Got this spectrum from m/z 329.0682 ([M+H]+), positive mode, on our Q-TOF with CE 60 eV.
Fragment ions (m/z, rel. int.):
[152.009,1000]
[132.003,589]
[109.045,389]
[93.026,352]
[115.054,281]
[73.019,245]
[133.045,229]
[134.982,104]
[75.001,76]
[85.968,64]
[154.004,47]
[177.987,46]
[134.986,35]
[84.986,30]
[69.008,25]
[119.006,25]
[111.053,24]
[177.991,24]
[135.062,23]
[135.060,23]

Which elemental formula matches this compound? C13H11F3N4OS. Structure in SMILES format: C1C(NC(=O)Nc2nnc(C(F)F)s2)C1c1ccc(F)cc1.
